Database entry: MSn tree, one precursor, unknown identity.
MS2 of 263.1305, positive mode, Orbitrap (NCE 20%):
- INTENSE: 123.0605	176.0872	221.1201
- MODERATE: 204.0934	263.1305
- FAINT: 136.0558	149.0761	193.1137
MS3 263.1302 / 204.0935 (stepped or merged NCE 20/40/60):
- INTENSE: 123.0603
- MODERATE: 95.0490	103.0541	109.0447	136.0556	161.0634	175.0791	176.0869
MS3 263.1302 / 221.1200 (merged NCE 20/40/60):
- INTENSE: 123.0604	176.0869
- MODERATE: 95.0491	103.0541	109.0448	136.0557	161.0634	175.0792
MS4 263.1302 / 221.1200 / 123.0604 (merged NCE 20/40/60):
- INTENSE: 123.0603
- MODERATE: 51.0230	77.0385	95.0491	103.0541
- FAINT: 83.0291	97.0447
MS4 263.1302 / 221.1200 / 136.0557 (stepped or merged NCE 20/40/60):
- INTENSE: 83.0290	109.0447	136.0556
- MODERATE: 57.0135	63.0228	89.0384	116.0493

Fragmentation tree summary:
C13H16FN4O+, minus C2H5NO gives C11H11FN3+
C13H16FN4O+, minus C2H2O gives C11H14FN4+, minus C3H6N4 gives C8H8F+
adduct	[M+H]+
formula	C13H15FN4O
smiles	CC(=O)NCc1cn(Cc2cc(C)ccc2F)nn1
